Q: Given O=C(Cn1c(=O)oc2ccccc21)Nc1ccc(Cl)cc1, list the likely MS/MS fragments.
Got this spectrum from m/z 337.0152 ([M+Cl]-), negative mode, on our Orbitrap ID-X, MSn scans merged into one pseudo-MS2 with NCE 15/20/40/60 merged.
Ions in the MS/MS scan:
[301.039, 526] (C15H10ClN2O3-)
[150.011, 152] (C8H5ClN-)
[148.040, 329] (C8H6NO2-)
[134.025, 141] (C7H4NO2-)
[131.038, 23]
[120.045, 1000] (C7H6NO-)
[118.030, 224] (C7H4NO-)
[93.035, 198]
[92.050, 68] (C6H6N-)
[65.040, 21]
